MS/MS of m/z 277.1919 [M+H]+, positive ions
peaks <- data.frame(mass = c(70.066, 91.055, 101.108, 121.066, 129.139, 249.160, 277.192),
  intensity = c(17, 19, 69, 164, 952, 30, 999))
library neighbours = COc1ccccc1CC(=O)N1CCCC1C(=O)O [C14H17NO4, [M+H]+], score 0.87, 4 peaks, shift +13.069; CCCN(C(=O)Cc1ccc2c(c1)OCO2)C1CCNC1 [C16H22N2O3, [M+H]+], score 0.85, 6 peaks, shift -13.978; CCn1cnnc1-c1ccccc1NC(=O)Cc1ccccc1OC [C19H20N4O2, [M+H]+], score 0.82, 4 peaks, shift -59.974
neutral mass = 276.1838
formula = C16H24N2O2
groups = amide, methoxy, secondary amine, benzene ring, pyrrolidine
smiles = CCCN(C(=O)Cc1ccccc1OC)C1CCNC1
name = 2-(2-methoxyphenyl)-N-propyl-N-(pyrrolidin-3-yl)acetamide
instrument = Bruker timsTOF Pro 2
collision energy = 20 eV
